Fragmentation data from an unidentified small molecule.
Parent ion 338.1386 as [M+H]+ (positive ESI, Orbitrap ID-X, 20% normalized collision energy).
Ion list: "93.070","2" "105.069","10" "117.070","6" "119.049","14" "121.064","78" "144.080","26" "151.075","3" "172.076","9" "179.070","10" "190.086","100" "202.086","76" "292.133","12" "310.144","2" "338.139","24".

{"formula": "C20H19NO4", "groups": "ester; benzene ring", "smiles": "Cc1ccc(-c2cc(COC(=O)COc3ccccc3C)no2)cc1"}
